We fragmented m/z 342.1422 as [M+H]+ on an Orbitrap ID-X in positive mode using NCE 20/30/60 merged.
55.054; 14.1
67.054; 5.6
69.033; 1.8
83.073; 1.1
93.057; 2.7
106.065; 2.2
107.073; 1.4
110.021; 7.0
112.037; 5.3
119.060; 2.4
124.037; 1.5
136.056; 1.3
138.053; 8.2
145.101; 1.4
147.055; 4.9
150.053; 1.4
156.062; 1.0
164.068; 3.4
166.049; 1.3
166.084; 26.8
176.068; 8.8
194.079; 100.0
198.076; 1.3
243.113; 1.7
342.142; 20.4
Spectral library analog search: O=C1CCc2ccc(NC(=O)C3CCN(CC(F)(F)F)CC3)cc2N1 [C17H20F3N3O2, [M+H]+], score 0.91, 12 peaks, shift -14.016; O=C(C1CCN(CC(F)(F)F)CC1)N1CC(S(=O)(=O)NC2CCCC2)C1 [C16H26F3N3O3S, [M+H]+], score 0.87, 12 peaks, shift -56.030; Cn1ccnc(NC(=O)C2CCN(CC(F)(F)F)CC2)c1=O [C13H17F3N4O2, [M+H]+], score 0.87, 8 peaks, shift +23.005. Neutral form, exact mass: 341.1351. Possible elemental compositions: C16H18F3N3O2 (-0.6 ppm), C10H20FN5O7 (+0.7 ppm), C17H22F2NO2P (-2.0 ppm), C19H20FN3S (-3.7 ppm), C9H15F4N9O (+4.0 ppm); 30 CHNOPSFCl formulas within 5 ppm. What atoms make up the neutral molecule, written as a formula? C16H18F3N3O2. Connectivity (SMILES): O=C1CN(C(=O)C2CCN(CC(F)(F)F)CC2)c2ccccc2N1.
